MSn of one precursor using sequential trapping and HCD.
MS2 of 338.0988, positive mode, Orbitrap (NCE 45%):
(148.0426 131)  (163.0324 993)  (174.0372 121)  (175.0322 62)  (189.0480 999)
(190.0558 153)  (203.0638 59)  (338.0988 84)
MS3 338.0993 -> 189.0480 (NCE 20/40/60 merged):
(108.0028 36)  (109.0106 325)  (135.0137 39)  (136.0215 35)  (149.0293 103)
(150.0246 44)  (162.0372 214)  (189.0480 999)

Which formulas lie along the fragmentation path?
C15H20N3O2S2+ -(C5H11NO2S)-> C10H9N2S+
By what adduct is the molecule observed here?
[M+H]+
What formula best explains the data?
C15H19N3O2S2
Output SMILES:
CN(CC1CN(c2nc3ccccc3s2)C1)S(=O)(=O)C1CC1
